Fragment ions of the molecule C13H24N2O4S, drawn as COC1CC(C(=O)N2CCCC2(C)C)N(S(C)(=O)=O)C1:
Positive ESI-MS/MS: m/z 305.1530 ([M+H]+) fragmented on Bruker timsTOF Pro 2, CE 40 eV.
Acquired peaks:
abundant [>30%]: 146.0279, 178.0542, 100.0763 | less abundant [5-30%]: 68.0503, 191.0495, 83.0859 | low abundance [<5%]: 99.0683, 95.0611
